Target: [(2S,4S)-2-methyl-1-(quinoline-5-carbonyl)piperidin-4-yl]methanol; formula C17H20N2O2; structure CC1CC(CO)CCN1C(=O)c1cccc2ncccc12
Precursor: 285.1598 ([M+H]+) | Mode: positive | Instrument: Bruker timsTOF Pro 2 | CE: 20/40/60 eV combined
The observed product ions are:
77.0400=3% 103.0554=6% 128.0506=3% 129.0583=14% 130.0661=26% 158.0614=100% 285.1606=50%
Ion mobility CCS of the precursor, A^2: 171.3
